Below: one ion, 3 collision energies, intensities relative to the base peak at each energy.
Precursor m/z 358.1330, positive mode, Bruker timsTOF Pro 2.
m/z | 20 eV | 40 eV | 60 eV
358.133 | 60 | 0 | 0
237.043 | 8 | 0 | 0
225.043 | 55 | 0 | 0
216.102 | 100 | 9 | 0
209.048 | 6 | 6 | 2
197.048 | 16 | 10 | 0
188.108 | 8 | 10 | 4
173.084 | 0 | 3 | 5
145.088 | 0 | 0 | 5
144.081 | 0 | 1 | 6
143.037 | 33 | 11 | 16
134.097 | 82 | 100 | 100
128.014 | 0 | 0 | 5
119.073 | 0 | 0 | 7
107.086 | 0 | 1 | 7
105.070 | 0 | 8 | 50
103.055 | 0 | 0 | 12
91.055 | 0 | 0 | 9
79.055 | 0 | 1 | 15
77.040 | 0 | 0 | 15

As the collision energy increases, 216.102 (C13H14NO2+) gives way to 134.097 (C9H12N+) as the dominant ion.
adduct	[M+H]+
formula	C19H20ClN3O2
name	N-(5-chloropyridin-2-yl)-1-(2,3-dimethylphenyl)-N-methyl-5-oxopyrrolidine-3-carboxamide
smiles	Cc1cccc(N2CC(C(=O)N(C)c3ccc(Cl)cn3)CC2=O)c1C
